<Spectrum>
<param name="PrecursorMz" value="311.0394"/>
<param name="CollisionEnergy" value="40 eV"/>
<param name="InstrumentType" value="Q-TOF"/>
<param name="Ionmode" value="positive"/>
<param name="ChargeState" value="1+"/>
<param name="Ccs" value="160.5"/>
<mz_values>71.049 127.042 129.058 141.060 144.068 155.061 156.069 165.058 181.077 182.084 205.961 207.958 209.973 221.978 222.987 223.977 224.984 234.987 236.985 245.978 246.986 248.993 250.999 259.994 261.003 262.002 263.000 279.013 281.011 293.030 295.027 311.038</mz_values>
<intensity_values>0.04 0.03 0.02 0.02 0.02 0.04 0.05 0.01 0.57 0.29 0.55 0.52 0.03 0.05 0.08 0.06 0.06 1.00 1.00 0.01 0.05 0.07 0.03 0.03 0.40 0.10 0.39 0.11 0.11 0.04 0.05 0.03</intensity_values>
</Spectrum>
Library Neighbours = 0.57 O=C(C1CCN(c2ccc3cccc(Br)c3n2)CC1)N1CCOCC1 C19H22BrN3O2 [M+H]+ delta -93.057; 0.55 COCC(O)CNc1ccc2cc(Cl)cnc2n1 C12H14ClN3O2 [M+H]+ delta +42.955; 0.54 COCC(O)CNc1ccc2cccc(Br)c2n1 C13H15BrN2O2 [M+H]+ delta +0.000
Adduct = [M+H]+
Formula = C13H15BrN2O2
Fragments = 261.003 C12H10BrN2+; 234.987 C10H8BrN2+; 205.961 C9H5BrN+; 182.084 C12H10N2+; 181.077 C12H9N2+
Smiles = COCC(O)CNc1ccc2cc(Br)ccc2n1
